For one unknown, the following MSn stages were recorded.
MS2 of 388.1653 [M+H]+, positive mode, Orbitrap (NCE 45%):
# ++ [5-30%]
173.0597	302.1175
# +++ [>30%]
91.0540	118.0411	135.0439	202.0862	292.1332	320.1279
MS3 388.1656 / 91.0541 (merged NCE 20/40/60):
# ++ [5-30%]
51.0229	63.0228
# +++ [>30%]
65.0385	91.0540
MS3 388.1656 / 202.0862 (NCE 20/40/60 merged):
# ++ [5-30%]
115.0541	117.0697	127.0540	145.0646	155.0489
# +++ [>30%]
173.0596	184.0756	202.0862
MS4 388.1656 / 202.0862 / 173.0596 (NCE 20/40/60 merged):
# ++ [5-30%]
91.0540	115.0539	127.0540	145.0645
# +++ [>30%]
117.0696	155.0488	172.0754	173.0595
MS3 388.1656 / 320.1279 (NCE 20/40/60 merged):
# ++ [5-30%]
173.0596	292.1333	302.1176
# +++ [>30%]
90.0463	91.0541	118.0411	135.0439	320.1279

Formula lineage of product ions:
C23H22N3O3+, minus C16H15N3O3 gives C7H7+
C23H22N3O3+, minus C11H10N2O gives C12H12NO2+, minus CH3N gives C11H9O2+
C23H22N3O3+, minus C3H4N2 gives C20H18NO3+
Determine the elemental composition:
C23H21N3O3
Tentative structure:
O=C1OC2(CCCN(C(=O)c3ccc(Cn4ccnc4)cc3)C2)c2ccccc21
